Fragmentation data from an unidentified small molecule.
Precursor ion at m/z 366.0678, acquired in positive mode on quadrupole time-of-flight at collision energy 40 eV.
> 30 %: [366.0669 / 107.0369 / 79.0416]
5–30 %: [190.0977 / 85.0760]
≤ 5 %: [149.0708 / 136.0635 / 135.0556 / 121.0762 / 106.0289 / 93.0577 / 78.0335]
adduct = [M+H]+
formula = C16H16ClN3O3S
smiles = O=C(c1ccncc1)N1CCN(S(=O)(=O)c2cccc(Cl)c2)CC1
